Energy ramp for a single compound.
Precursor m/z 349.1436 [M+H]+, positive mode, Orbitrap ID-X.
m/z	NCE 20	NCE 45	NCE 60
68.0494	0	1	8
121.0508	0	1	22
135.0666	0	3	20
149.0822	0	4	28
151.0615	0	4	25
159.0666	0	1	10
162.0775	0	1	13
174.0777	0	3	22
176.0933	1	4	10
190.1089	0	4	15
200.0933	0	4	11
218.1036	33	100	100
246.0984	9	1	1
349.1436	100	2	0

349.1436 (C15H21N6O2S+) dominates at low energy and 218.1036 (C10H12N5O+) at high energy.
{"fragments": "218.1036 C10H12N5O+, 200.0933 C10H10N5+, 190.1089 C9H12N5+, 174.0777 C8H8N5+, 162.0775 C7H8N5+, 159.0666 C8H7N4+, 135.0666 C6H7N4+, 121.0508 C5H5N4+", "formula": "C15H20N6O2S", "smiles": "Cc1nnc2c(N3CCOC(C(=O)N4CCSCC4)C3)nccn12"}
